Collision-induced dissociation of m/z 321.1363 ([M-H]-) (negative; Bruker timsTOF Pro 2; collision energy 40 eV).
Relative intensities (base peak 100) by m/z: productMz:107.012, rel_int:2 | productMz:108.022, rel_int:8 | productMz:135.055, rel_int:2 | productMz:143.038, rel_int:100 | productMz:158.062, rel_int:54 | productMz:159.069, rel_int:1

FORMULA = C18H18N4O2
SMILES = COc1cc(C(=O)Nc2cnn(CC3CC3)c2)c2ccccc2n1
